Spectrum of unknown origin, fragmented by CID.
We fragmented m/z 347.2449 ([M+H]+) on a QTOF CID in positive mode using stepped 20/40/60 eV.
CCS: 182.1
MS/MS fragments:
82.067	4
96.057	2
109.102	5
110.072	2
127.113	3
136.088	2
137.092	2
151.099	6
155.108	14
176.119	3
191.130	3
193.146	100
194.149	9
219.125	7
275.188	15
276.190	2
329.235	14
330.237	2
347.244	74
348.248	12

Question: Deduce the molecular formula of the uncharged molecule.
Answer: C19H30N4O2
Question: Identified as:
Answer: 4-(4-cyclopropyl-4H-1,2,4-triazol-3-yl)-1-[2-(propan-2-yl)oxane-3-carbonyl]piperidine
Question: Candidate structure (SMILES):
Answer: CC(C)C1OCCCC1C(=O)N1CCC(c2nncn2C2CC2)CC1
